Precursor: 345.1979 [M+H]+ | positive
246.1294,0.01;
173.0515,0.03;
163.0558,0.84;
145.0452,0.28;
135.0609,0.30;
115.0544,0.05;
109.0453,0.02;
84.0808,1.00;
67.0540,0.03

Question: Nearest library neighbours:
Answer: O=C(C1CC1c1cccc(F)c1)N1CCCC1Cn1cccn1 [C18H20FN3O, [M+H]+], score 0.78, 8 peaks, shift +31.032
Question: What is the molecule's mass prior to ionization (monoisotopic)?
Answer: 344.1900
Question: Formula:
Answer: C20H25FN2O2
Question: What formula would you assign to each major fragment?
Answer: 163.0558 C10H8FO+; 135.0609 C9H8F+; 84.0808 C5H10N+
Question: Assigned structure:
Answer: O=C(NC1(C(=O)NCC2CC2)CCCC1)C1CC1c1cccc(F)c1
Question: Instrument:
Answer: Bruker timsTOF Pro 2
Question: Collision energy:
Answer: 40 eV
Question: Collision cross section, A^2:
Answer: 191.1
